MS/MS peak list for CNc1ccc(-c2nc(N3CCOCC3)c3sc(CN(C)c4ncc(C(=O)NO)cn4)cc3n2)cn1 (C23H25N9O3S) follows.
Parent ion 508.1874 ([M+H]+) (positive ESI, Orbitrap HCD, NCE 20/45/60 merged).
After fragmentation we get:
163.0609;0.130 282.0827;0.086 283.0888;0.213 296.0962;0.112 297.1039;0.087 341.1301;1.000 490.1768;0.177 508.1876;0.279
